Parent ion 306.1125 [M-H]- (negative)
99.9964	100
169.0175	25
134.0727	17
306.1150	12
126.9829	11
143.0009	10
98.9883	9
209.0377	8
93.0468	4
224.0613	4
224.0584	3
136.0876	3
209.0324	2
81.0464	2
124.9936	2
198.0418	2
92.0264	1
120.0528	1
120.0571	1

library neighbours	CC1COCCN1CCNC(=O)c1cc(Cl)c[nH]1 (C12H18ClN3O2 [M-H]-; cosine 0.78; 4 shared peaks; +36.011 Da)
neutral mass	307.1200
formula	C14H18ClN5O
fragments	169.0175 C7H6ClN2O-, 143.0009 C5H4ClN2O-, 134.0727 C7H8N3-, 99.9964 C4H3ClN-, 98.9883 C4H2ClN-
smiles	CN1CCN(C(=O)c2cc(Cl)c[nH]2)CC1c1nccn1C
instrument	Bruker timsTOF Pro 2
collision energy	40 eV
ccs	171.0
